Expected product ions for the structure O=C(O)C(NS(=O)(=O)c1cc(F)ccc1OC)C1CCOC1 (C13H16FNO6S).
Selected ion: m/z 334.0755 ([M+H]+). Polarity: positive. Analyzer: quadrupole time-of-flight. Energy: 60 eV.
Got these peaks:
(70.0655, 0.025) | (71.0496, 0.021) | (74.0150, 0.105) | (75.0237, 0.259) | (77.0391, 0.254)
(82.0217, 0.067) | (82.0656, 0.109) | (83.0495, 0.045) | (95.0299, 1.000) | (97.0456, 0.162)
(110.0173, 0.154) | (113.0398, 0.081) | (123.0358, 0.022)
Ion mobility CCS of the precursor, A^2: 163.9
